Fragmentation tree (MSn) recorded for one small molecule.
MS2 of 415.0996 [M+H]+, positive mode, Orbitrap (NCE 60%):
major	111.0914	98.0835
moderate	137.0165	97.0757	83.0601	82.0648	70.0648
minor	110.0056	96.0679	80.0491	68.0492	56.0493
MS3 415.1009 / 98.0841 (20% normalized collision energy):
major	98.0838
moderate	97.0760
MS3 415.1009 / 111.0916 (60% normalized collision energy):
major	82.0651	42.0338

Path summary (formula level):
C18H19N6O2S2+, minus C13H9N4O2S2 gives C5H10N2+
C18H19N6O2S2+, minus C12H8N4O2S2 gives C6H11N2+
{"formula": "C18H18N6O2S2", "smiles": "c1cc(-c2noc(CN3CCN(Cc4nc(-c5ccsc5)no4)CC3)n2)cs1"}
